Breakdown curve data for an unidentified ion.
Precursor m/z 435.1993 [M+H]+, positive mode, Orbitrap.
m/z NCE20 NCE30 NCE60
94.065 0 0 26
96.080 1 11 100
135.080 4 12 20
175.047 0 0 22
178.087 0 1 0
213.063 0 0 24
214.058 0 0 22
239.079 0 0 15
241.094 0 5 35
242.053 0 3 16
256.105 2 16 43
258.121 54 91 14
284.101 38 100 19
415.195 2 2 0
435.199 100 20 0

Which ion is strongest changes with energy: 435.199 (C22H26F3N4O2+) at the low end, 96.080 (C6H10N+) at the high end.
1. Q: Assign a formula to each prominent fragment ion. 284.101 C13H13F3N3O+; 258.121 C12H15F3N3+; 256.105 C12H13F3N3+; 241.094 C12H12F3N2+; 239.079 C12H10F3N2+; 213.063 C10H8F3N2+; 175.047 C7H6F3N2+; 135.080 C9H11O+
2. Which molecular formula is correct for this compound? C22H25F3N4O2
3. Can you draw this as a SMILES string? N1(c2ccc(C(F)(F)F)cn2)CC2CCN(C(=O)NCCc3ccc(OC)cc3)C2C1
